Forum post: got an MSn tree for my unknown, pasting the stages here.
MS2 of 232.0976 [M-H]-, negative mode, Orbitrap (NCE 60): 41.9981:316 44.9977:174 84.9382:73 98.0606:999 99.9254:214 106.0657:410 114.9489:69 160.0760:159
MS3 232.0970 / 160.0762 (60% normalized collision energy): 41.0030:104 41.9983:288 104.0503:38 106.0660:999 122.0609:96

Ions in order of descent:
C13H14NO3-, minus C3H4O2 gives C10H10NO-
- Identify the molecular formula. C13H15NO3
- Suggested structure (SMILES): Cc1ccc(NC(=O)C2CCC2)cc1C(=O)O
